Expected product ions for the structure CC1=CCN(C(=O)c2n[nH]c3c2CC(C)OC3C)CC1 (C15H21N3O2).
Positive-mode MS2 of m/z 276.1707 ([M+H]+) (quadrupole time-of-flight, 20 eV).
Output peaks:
strong (>30%): 208.1092 [C10H14N3O2+] 179.0826 [C9H11N2O2+]
medium (5-30%): 276.1710 [C15H22N3O2+] 196.1091 [C9H14N3O2+]
weak (<5%): 197.0931 81.0704 [C6H9+]
Collision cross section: 165.9
